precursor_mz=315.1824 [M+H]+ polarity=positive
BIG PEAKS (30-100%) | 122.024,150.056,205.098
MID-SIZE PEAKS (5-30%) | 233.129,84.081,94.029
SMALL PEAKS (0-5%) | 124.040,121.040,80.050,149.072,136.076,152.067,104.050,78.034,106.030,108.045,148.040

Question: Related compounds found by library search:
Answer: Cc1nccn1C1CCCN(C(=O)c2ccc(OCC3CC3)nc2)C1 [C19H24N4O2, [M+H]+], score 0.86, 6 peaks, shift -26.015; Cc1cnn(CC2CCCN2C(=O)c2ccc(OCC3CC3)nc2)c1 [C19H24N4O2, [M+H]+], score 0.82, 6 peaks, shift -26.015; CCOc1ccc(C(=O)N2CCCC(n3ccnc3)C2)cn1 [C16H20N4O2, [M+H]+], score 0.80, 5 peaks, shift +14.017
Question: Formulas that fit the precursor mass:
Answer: C11H28Cl2N6 (-0.4 ppm), C17H22N4O2 (+2.7 ppm), C12H23ClN8 (+5.4 ppm); 27 CHNOPSFCl formulas within 10 ppm
Question: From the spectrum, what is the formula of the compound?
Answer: C17H22N4O2
Question: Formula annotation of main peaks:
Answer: 233.129 C13H17N2O2+; 205.098 C11H13N2O2+; 150.056 C8H8NO2+; 122.024 C6H4NO2+; 84.081 C5H10N+
Question: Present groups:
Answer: amide, pyridine, pyrrolidine, pyrazole
Question: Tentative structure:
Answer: CCOc1ncccc1C(=O)N1CCCC1Cn1cc(C)cn1
Question: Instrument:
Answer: Bruker timsTOF Pro 2
Question: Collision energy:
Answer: 40 eV
Question: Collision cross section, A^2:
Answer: 174.2
